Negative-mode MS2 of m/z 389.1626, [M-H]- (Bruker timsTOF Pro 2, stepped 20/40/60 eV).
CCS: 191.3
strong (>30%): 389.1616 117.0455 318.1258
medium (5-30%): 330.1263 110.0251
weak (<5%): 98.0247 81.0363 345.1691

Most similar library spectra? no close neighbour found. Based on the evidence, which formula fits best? C22H22N4O3. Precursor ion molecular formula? C22H21N4O3-. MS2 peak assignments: 330.1263 C20H16N3O2-, 318.1258 C19H16N3O2-, 117.0455 C7H5N2-, 110.0251 C5H4NO2-, 98.0247 C4H4NO2-. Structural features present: amide; imide; benzene ring; imidazole. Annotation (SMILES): O=C(CC1CCC(=O)NC1=O)NCc1cccc(Cn2cnc3ccccc32)c1.
